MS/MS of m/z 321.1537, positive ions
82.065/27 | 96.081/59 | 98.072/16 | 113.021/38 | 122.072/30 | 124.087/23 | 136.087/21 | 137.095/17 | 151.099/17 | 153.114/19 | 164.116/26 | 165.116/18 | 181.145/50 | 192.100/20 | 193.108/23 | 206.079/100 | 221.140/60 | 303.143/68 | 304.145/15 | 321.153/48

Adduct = [M+H]+
Formula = C13H19F3N4O2
Fragments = 303.143 C13H18F3N4O+, 221.140 C11H17N4O+, 206.079 C9H11F3NO+
Smiles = CCn1cnnc1C1CCN(C(=O)COCC(F)(F)F)CC1
Instrument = Bruker timsTOF Pro 2
Collision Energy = 40 eV
Ccs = 163.7
